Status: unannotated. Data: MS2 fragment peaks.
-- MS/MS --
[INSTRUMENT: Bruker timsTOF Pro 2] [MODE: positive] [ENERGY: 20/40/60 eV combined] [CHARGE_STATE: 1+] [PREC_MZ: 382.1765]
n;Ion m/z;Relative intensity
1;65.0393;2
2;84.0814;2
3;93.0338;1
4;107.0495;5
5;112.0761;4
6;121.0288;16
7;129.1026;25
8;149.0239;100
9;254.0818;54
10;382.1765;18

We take [M+H]+, so the intact neutral weighs 382.1765 - 1.0073 = 381.1692 Da.
Q: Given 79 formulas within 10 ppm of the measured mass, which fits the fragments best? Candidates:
C14H23N9O2S -0.8 ppm, 100%
C21H23N3O4 +1.0 ppm, 100%
C16H24ClN7O2 +3.2 ppm, 100%
Tie-break: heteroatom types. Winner C21H23N3O4 (+1.0 ppm, RDBE 12); runner-up C14H23N9O2S needs more element kinds.
The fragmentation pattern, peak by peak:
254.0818 C15H12NO3+, loss of C6H12N2O
149.0239 C8H5O3+, loss of C13H19N3O
129.1026 C6H13N2O+, loss of C15H11NO3
121.0288 C7H5O2+, loss of C14H19N3O2
107.0495 C7H7O+, loss of C14H17N3O3
Final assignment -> 4-({4-[(3-carbamoylpiperidin-1-yl)methyl]phenyl}carbamoyl)benzoic acid, C21H23N3O4, NC(=O)C1CCCN(Cc2ccc(NC(=O)c3ccc(C(=O)O)cc3)cc2)C1
